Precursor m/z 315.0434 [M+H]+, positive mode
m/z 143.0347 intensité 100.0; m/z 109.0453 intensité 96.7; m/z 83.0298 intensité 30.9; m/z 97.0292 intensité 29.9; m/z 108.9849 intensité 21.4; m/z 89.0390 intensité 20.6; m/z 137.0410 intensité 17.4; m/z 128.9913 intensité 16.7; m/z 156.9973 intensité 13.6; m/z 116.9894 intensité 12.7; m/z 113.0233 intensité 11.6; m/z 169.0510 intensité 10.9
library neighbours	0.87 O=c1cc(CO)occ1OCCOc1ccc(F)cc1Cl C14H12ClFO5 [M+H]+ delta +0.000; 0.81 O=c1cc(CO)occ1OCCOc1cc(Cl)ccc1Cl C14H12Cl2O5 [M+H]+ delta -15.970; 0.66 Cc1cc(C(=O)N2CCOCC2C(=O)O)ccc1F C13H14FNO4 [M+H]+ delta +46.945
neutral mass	314.0357
formula	C14H12ClFO5
fragments	137.0410 C8H6FO+; 128.9913 C6H3ClF+; 116.9894 C5H3ClF+; 113.0233 C5H5O3+; 109.0453 C7H6F+; 83.0298 C5H4F+
smiles	O=c1cc(CO)occ1OCCOc1ccc(Cl)c(F)c1
name	5-[2-(4-chloro-3-fluorophenoxy)ethoxy]-2-(hydroxymethyl)-4H-pyran-4-one
instrument	Bruker timsTOF Pro 2
collision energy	60 eV
ccs	169.1
